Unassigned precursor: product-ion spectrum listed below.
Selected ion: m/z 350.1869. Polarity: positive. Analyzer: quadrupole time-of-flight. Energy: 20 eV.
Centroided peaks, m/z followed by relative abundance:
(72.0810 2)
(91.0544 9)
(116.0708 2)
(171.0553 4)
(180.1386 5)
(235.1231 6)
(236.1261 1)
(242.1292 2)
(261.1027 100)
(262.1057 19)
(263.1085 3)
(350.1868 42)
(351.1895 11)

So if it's [M+H]+, the molecule itself is 350.1869 - 1.0073 = 349.1796 Da.
Of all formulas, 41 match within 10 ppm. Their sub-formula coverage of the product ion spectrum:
C12H25FN7O2P +1.4 ppm, 77%
C21H23N3O2 +1.7 ppm, 79%
C11H21F2N9O2 +2.9 ppm, 79%
C13H27N5O4S +3.6 ppm, 76%
C14H20FN9O +6.1 ppm, 79%
Fragment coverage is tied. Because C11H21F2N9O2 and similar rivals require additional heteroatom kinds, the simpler C21H23N3O2 is chosen (+1.7 ppm; RDBE 12).
Main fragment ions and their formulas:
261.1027 C17H13N2O+, loss of C4H11NO
235.1231 C16H15N2+, loss of C5H9NO2
171.0553 C10H7N2O+, loss of C11H17NO
91.0544 C7H7+, loss of C14H17N3O2; benzyl/tropylium
Cleavage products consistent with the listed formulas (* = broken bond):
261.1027 *C(=O)c1cn(Cc2ccccc2)nc1-c1ccccc1
235.1231 *c1cn(Cc2ccccc2)nc1-c1ccccc1
171.0553 *C(=O)c1cn(*)nc1-c1ccccc1
91.0544 *Cc1ccccc1
Structure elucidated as CCN(CCO)C(=O)c1cn(Cc2ccccc2)nc1-c1ccccc1; its formula is C21H23N3O2.
